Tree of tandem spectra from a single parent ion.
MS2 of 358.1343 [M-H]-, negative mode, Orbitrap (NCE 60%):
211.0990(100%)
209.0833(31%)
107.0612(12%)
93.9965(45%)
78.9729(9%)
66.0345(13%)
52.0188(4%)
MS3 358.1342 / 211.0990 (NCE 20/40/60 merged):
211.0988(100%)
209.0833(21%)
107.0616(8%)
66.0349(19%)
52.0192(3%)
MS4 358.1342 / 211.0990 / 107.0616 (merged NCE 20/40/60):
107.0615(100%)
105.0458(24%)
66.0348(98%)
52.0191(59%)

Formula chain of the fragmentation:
C17H20N5O2S-, minus C5H9NO2S gives C12H11N4-
formula: C17H21N5O2S
smiles: CS(=O)(=O)NC1CC(Nc2nc(-c3cccnc3)nc3c2CCC3)C1
